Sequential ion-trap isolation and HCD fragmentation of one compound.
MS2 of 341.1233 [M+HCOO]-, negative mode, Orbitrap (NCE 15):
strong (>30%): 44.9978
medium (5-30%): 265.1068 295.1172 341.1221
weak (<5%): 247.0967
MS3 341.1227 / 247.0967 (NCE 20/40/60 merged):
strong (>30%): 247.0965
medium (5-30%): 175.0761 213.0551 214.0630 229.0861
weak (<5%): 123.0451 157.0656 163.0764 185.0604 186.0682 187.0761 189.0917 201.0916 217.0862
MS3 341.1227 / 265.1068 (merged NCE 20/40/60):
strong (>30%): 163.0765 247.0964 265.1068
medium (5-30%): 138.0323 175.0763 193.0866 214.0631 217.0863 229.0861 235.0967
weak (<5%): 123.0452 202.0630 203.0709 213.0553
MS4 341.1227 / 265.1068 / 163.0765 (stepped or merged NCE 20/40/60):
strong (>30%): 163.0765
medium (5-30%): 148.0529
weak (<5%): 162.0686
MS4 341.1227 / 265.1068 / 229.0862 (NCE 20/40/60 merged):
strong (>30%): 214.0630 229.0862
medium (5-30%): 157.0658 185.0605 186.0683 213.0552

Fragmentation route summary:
C16H21O8-, minus C2H6O4 gives C14H15O4-
C16H21O8-, minus C2H4O3 gives C14H17O5-, minus C4H6O3 gives C10H11O2-
C16H21O8-, minus C2H4O3 gives C14H17O5-, minus H4O2 gives C14H13O3-
formula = C15H20O6
class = Sesquiterpenoids
smiles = CC1=CC2OC3C(O)CC(C)(C34CO4)C2(CO)C(O)C1=O
name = Deoxynivalenol
